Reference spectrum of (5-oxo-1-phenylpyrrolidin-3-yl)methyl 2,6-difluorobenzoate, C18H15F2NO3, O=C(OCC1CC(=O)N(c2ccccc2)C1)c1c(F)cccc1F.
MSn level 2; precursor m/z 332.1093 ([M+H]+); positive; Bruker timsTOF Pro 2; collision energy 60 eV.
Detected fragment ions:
dominant (30-100%):
141.0153 [C7H3F2O+], 106.0655 [C7H8N+], 77.0387 [C6H5+], 113.0201 [C6H3F2+]
intermediate (5-30%):
130.0654 [C9H8N+], 104.0500 [C7H6N+], 117.0577 [C8H7N+], 131.0721, 79.0545 [C6H7+], 132.0444 [C8H6NO+], 118.0647 [C8H8N+], 146.0971, 144.0817, 120.0804 [C8H10N+]
minor (0-5%):
91.0541 [C7H7+], 93.0570 [C6H7N+]
